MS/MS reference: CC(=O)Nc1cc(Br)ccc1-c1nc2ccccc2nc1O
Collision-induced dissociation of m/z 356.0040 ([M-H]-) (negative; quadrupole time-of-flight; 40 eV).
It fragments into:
w (below 5%): 285.9976 [C13H9BrN3-]. m (5-30%): 78.9181 [Br-], 313.9932 [C14H9BrN3O-]. s (above 30% of base peak): 295.9826 [C14H7BrN3-].
Ion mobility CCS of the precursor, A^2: 173.1
